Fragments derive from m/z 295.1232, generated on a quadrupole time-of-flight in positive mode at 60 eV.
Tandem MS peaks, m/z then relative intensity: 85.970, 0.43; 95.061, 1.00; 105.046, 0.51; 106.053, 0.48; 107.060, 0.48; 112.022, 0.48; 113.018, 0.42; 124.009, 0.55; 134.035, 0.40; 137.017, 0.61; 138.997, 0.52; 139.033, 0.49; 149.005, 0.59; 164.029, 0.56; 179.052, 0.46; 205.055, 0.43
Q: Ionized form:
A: [M+H]+
Q: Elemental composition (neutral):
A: C13H18N4O2S
Q: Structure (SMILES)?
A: c1c(-c2csc(NC(=O)C(CCC)OC)n2)cnn1C
